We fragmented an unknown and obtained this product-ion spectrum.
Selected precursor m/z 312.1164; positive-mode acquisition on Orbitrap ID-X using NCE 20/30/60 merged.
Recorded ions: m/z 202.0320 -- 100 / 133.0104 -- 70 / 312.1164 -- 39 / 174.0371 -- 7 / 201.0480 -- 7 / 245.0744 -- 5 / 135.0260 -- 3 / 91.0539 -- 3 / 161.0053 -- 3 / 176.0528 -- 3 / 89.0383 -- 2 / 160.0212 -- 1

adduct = [M+H]+
formula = C17H17N3OS
smiles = Cc1nc(-c2ccccc2)c(C(=O)NCCn2cccc2)s1
